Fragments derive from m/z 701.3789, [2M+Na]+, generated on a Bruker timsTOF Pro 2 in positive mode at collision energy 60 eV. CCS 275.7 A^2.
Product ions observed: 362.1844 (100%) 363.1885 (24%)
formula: C20H25N3O2
